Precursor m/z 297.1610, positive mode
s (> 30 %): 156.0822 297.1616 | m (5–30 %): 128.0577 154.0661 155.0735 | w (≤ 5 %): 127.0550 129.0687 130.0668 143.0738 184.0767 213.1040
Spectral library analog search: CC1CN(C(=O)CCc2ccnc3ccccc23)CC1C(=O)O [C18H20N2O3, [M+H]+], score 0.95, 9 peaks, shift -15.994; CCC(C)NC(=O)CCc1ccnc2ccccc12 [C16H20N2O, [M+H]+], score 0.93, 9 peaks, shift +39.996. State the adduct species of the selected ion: [M+H]+. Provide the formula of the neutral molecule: C18H20N2O2. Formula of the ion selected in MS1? C18H21N2O2+. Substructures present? amide; alcohol; benzene ring; pyridine. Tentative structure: O=C(CCc1ccnc2ccccc12)N1CC(O)(C2CC2)C1. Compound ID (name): 1-(3-cyclopropyl-3-hydroxyazetidin-1-yl)-3-(quinolin-4-yl)propan-1-one. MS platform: Bruker timsTOF Pro 2. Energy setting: 20/40/60 eV combined.
